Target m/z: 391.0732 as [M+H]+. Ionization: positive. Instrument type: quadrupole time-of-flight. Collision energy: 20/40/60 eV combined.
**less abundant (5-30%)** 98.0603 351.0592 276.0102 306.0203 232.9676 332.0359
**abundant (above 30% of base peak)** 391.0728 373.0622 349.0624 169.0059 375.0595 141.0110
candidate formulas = C15H19ClN2O6S (+1.8 ppm), C13H14Cl2F2N8 (-7.0 ppm), C15H16ClFN2O7 (+7.5 ppm), C17H15FN4O2S2 (+9.9 ppm); 218 CHNOPSFCl formulas within 10 ppm
formula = C15H19ClN2O6S
precursor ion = C15H20ClN2O6S+
fragments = 373.0622 C15H18ClN2O5S+; 349.0624 C13H18ClN2O5S+; 98.0603 C5H8NO+
groups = carboxylic acid, amide, sulfonamide, benzene ring, morpholine, aryl chloride
smiles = CC(=O)NCC1CN(S(=O)(=O)c2cc(C(=O)O)cc(C)c2Cl)CCO1
